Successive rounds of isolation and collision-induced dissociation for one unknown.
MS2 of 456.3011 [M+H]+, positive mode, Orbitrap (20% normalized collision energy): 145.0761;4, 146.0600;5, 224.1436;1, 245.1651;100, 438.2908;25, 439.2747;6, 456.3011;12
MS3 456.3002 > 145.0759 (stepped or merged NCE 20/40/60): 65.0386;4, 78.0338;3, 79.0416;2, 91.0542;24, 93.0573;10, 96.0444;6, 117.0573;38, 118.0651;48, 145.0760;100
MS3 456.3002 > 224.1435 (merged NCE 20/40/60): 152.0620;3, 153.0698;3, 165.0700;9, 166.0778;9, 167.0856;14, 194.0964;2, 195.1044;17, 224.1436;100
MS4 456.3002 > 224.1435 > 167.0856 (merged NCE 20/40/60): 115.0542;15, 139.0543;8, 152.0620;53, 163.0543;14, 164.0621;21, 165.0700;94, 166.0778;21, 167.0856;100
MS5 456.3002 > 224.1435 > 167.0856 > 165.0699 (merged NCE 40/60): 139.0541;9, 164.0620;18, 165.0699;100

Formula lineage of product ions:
C30H38N3O+ -(C21H29NO)-> C9H9N2+
C30H38N3O+ -(C14H20N2O)-> C16H18N+ -(C3H7N)-> C13H11+ -(H2)-> C13H9+
Q: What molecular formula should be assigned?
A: C30H37N3O
Q: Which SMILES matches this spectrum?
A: CCCc1ccc(-c2ccc(N(CC(N)C(C)CC)C(=O)C3CC3c3ccccn3)cc2)cc1
Q: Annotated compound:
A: (1R,2R)-2-PCCA
